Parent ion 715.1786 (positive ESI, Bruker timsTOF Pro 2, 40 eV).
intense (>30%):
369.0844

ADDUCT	[2M+Na]+
NEUTRAL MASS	346.0941
FORMULA	C15H14F4N2O3
PRECURSOR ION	C30H28F8N4NaO6+
